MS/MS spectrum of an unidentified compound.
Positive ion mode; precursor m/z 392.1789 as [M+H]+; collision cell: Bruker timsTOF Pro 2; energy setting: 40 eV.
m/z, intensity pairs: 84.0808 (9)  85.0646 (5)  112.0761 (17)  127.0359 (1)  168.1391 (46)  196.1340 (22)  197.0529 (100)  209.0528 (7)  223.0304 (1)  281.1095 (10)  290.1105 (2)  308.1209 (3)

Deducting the [M+H]+ adduct from the precursor gives 392.1789 - 1.0073 = 391.1716 Da.
Elemental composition C20H23F2N3O3 (+2.2 ppm, RDBE 10), picked from 99 formulas within 10 ppm.
Assigned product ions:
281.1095 C14H15F2N2O2+, loss of C6H9NO
209.0528 C10H7F2N2O+, loss of C10H17NO2
197.0529 C9H7F2N2O+, loss of C11H17NO2
168.1391 C10H18NO+, loss of C10H6F2N2O2
112.0761 C6H10NO+, loss of C14H14F2N2O2
85.0646 C5H9O+, loss of C15H15F2N3O2
84.0808 C5H10N+, loss of C15H14F2N2O3; tetrahydropyridinium (piperidine type)
Output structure CC(C)(C)C(=O)N1CCCC(C(=O)Nc2nc(-c3c(F)cccc3F)co2)C1, formula C20H23F2N3O3.
